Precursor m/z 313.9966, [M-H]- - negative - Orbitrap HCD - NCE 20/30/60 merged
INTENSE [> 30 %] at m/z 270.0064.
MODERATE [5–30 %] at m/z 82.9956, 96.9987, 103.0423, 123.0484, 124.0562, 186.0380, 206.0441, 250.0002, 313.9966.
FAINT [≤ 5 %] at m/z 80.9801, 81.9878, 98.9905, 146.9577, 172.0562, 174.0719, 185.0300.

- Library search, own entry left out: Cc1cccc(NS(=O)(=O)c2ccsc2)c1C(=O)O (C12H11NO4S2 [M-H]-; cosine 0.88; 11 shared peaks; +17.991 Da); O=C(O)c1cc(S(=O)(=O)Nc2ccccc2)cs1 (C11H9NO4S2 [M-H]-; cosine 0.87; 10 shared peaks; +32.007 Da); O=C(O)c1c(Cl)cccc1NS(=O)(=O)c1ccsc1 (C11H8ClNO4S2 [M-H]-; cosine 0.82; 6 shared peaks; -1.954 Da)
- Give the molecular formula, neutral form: C12H10FNO4S2
- Peak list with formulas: 270.0064 C11H9FNO2S2-, 250.0002 C11H8NO2S2-, 124.0562 C7H7FN-, 123.0484 C7H6FN-, 103.0423 C7H5N-
- Which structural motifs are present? carboxylic acid, aniline nitrogen, sulfonamide, benzene ring, thiophene, aryl fluoride
- Identify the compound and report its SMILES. Cc1ccc(F)c(NS(=O)(=O)c2ccsc2)c1C(=O)O
